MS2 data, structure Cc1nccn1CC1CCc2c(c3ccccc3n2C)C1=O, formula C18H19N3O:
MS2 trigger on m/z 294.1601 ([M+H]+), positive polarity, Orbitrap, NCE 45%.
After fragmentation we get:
+++, > 30 %:
170.097, 184.112
++, 5–30 %:
169.089, 182.097
+, ≤ 5 %:
212.107
